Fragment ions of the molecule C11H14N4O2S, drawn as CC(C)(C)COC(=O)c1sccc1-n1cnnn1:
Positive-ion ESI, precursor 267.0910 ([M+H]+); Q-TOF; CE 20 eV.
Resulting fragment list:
ion 267.091: 4.8 = C11H15N4O2S+, ion 197.013: 7.2 = C6H5N4O2S+, ion 169.007: 27.0, ion 153.996: 3.4, ion 151.980: 8.5, ion 150.997: 100.0, ion 125.017: 7.8, ion 71.086: 2.4 = C5H11+
CCS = 162.7
